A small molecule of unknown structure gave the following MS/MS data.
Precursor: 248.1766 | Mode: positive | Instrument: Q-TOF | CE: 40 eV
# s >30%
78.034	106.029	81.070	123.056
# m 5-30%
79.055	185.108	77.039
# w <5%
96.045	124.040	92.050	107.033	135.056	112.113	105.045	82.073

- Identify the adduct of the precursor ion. [M+H]+
- Neutral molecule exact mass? 247.1685
- The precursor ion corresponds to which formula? C14H22N3O+
- Main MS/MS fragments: 123.056 C6H7N2O+, 106.029 C6H4NO+, 81.070 C6H9+, 79.055 C6H7+, 78.034 C5H4N+
- formula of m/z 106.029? C6H4NO+
- What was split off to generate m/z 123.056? C8H15N
- What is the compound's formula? C14H21N3O
- RDBE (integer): 6
- Structural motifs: amide, tertiary amine, pyridine
- Any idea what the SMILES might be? CN(C)C1(CNC(=O)c2ccccn2)CCCC1
